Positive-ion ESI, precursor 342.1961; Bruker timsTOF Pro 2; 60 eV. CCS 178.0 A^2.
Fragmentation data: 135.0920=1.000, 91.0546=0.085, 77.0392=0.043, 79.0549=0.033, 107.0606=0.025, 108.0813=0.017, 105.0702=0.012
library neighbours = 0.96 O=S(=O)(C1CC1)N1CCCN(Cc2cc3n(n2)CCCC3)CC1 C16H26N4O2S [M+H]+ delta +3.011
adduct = [M+H]+
formula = C15H27N5O2S
precursor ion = C15H28N5O2S+
fragments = 135.0920 C8H11N2+, 79.0549 C6H7+
smiles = CN(C)S(=O)(=O)N1CCCN(Cc2cc3n(n2)CCCC3)CC1
